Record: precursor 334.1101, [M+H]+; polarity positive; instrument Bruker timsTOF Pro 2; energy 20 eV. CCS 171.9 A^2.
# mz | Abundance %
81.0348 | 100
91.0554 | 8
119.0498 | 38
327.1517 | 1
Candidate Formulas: C17H19NO4S (-2.0 ppm), C8H18F3N7S2 (+3.3 ppm), C9H18ClF2N5O4 (+3.9 ppm), C12H16F5NO4 (+8.6 ppm); 67 CHNOPSFCl formulas within 10 ppm
Formula: C17H19NO4S
Precursor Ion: C17H20NO4S+
Fragments: 119.0498 C8H7O+; 91.0554 C7H7+; 81.0348 C5H5O+
Groups: amide; sulfone; benzene ring; furan
Smiles: N(Cc1ccco1)(C(=O)c1ccccc1C)C1CCS(=O)(=O)C1
